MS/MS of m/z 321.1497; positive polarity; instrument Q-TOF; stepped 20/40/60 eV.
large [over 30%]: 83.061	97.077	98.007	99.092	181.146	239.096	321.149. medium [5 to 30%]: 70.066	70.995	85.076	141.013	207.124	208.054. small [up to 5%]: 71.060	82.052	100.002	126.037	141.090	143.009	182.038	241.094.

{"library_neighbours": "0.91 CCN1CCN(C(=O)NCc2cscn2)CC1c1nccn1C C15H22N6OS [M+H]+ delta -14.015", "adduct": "[M+H]+", "formula": "C14H20N6OS", "smiles": "C1(c2nccn2C)CN(C(=O)NCc2cscn2)CCN1C"}
